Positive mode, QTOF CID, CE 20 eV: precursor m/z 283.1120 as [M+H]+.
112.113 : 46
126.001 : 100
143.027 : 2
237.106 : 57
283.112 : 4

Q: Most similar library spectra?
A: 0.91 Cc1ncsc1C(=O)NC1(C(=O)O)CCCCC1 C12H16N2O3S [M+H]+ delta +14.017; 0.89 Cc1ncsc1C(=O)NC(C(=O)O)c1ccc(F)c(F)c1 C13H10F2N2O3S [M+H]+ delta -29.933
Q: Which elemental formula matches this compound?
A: C13H18N2O3S
Q: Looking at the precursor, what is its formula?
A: C13H19N2O3S+
Q: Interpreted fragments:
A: 237.106 C12H17N2OS+, 126.001 C5H4NOS+, 112.113 C7H14N+
Q: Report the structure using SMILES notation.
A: C1CCCCCC1(NC(=O)c1csnc1C)C(=O)O
